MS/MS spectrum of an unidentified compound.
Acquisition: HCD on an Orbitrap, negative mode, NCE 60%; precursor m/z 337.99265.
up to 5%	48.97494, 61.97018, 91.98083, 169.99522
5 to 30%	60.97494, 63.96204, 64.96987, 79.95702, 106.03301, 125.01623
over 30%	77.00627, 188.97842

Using [M-H]-, the arithmetic 337.99265 + 1.0073 gives 338.9999 Da for M.
Mass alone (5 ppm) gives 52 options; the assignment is C11H14ClNO5S2, error -0.8 ppm, RDBE 5.
Sub-formulas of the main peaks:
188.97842 C7H6ClO2S-, loss of C4H7NO3S
169.99522 C3H8NO3S2-, loss of C8H5ClO2
125.01623 C7H6Cl-, loss of C4H7NO5S2
106.03301 C3H8NOS-, loss of C8H5ClO4S
79.95702 O3S-, loss of C11H13ClNO2S
77.00627 C2H5OS-, loss of C9H8ClNO4S
64.96987 HO2S-, loss of C11H12ClNO3S
63.96204 O2S-, loss of C11H13ClNO3S
60.97494 CHOS-, loss of C10H12ClNO4S
Cleaved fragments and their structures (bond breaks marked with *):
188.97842 *c1cc(Cl)cc(S(*)(=O)=O)c1C
169.99522 *S(=O)(=O)NCC[S+](C)[O-]
125.01623 *c1cc(Cl)cc(*)c1C
106.03301 *NCC[S+](C)[O-]
These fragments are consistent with 5-chloro-3-[(2-methanesulfinylethyl)sulfamoyl]-2-methylbenzoic acid, C11H14ClNO5S2 (Cc1c(C(=O)O)cc(Cl)cc1S(=O)(=O)NCC[S+](C)[O-]).
